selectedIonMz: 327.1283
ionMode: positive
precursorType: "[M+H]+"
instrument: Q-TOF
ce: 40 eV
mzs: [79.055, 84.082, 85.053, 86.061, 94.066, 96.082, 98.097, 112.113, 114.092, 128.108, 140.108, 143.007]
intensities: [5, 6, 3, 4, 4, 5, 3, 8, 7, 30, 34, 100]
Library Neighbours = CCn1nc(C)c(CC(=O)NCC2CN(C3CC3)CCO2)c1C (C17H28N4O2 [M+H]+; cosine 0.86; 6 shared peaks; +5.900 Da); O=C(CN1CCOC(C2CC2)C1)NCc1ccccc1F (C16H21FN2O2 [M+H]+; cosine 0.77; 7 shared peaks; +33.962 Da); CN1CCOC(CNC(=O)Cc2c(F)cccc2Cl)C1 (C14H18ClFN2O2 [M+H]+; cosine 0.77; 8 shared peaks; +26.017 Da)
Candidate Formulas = C13H26O5S2 (-3.5 ppm), C16H20ClFN2O2 (+4.0 ppm), C9H17ClF2N8O (+8.7 ppm); 53 CHNOPSFCl formulas within 10 ppm
Formula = C16H20ClFN2O2
Precursor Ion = C16H21ClFN2O2+
Groups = amide, tertiary amine, benzene ring, morpholine, aryl fluoride, aryl chloride
Smiles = O=C(Cc1ccc(F)cc1Cl)NCC1CN(C2CC2)CCO1
